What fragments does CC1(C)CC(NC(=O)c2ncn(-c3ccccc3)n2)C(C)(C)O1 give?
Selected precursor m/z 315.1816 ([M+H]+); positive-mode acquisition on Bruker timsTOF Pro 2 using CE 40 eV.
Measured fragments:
[172.051,100] C9H6N3O+, [109.102,10] C8H13+, [189.078,7] C9H9N4O+, [171.067,5] C9H7N4+, [190.062,4], [81.071,2] C6H9+
CCS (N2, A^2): 180.8
